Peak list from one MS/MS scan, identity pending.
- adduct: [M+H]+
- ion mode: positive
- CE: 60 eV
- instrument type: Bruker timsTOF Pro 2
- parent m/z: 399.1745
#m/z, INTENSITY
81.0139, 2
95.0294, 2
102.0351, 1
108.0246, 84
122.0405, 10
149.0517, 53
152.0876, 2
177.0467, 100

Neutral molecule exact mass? 398.1667
Ion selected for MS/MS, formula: C20H21F2N6O+
Main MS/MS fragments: 177.0467 C9H6FN2O+, 122.0405 C7H5FN+, 108.0246 C6H3FN+
Formula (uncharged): C20H20F2N6O
Total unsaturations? 13
Groups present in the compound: amide; aniline nitrogen; benzene ring; aryl fluoride
Inferred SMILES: C(=O)(c1ccc(-n2nnnc2C)cc1F)N1CCCN(c2ccccc2F)CC1
